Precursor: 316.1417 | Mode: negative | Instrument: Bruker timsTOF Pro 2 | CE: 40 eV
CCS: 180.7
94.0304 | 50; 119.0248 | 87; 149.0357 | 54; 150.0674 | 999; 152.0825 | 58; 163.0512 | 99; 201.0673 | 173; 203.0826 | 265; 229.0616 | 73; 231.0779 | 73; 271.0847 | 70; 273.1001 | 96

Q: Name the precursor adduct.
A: [M-H]-
Q: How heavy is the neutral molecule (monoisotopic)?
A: 317.1488
Q: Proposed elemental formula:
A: C15H19N5O3
Q: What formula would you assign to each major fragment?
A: 273.1001 C13H13N4O3-, 271.0847 C13H11N4O3-, 203.0826 C11H11N2O2-, 163.0512 C8H7N2O2-, 152.0825 C7H10N3O-, 150.0674 C7H8N3O-, 149.0357 C7H5N2O2-, 119.0248 C6H3N2O-
Q: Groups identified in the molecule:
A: amide; pyridine; piperidine
Q: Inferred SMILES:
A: CN(C)c1noc(C2CCCN(C(=O)c3cncc(O)c3)C2)n1
